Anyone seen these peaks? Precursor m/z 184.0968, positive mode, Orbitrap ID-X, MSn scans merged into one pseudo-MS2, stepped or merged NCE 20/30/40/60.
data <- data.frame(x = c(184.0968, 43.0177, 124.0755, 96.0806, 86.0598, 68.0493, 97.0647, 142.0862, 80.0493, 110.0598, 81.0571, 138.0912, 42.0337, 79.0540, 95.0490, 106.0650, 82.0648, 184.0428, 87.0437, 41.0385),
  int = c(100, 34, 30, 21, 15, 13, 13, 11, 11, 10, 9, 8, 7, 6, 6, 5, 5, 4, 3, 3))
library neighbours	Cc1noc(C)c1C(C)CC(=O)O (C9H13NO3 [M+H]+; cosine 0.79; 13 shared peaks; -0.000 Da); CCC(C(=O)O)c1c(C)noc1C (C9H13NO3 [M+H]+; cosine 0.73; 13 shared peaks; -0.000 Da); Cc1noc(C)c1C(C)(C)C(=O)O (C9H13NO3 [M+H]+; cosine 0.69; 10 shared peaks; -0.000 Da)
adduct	[M+H]+
formula	C9H13NO3
groups	carboxylic acid
smiles	Cc1noc(C)c1CC(C)C(=O)O
